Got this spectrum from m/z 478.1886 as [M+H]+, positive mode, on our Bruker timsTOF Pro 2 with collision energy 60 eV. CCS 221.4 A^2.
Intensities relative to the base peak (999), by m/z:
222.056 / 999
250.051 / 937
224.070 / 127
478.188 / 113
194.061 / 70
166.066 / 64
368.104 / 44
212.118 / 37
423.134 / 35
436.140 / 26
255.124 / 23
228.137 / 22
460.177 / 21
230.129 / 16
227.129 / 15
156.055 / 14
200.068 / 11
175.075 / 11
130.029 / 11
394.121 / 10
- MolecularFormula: C28H23N5O3
- Predicted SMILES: O=C(Nc1cccc(-c2nnc3n2CCCCC3)c1)c1cccc(N2C(=O)c3ccccc3C2=O)c1
